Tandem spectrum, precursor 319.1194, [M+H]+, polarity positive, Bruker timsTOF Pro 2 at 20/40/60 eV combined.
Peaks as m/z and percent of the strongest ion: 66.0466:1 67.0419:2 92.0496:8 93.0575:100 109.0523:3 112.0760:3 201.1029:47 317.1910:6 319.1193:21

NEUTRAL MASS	318.1117
FORMULA	C18H14N4O2
SMILES	N#Cc1c[nH]c(C(=O)Nc2cccc(OCc3ccncc3)c2)c1
NAME	4-cyano-N-{3-[(pyridin-4-yl)methoxy]phenyl}-1H-pyrrole-2-carboxamide
